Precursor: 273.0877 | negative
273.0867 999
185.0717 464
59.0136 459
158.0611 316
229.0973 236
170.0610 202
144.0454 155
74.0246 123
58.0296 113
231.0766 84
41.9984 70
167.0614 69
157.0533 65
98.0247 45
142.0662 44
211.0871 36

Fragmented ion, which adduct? [M-H]-
Empirical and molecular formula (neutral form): C14H14N2O4
MS2 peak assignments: 229.0973 C13H13N2O2-, 185.0717 C11H9N2O-, 170.0610 C11H8NO-, 158.0611 C10H8NO-, 59.0136 C2H3O2-
Which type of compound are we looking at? Carboxylic acids and derivatives / Amino acids, peptides, and analogues
Which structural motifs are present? carboxylic acid; amide
Any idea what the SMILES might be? CC(=O)NC(Cc1c[nH]c2ccccc(=O)c12)C(=O)O
Instrument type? Orbitrap ID-X
Energy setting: merged NCE 20/30/60
